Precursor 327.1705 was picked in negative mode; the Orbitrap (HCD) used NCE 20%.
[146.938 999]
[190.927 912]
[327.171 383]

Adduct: [M-H]-
Formula: C19H24N2O3
Rdbe: 9
